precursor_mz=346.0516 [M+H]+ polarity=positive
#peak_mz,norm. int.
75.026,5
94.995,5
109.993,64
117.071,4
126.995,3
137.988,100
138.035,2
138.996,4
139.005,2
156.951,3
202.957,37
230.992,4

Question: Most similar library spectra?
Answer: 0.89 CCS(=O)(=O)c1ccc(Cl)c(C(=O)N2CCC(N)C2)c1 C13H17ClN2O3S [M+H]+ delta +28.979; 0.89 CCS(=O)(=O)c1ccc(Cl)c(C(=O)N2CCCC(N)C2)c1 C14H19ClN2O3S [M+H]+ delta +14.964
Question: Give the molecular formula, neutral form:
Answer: C14H16ClNO5S
Question: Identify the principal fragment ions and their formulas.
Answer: 202.957 C7H4ClO3S+, 138.996 C7H4ClO+
Question: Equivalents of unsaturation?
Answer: 7
Question: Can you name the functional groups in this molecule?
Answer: carboxylic acid, amide, sulfone, benzene ring, pyrrolidine, aryl chloride
Question: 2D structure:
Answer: CCS(=O)(=O)c1ccc(Cl)c(C(=O)N2CCCC2C(=O)O)c1
Question: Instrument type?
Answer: Bruker timsTOF Pro 2
Question: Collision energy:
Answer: 60 eV
Question: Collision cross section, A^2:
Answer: 172.0
